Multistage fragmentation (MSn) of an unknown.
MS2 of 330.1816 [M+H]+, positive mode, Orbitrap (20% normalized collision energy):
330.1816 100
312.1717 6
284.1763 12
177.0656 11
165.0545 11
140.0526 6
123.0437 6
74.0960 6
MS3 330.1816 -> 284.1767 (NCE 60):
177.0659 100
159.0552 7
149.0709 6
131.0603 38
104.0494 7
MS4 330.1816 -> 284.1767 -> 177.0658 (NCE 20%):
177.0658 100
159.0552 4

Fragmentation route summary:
C18H24N3O3+ -(CH2O2)-> C17H22N3O+
1. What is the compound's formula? C18H23N3O3
2. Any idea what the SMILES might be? Cc1cccc2nc(C(=O)N3CCCC(C(C)(C)C(=O)O)C3)cn12
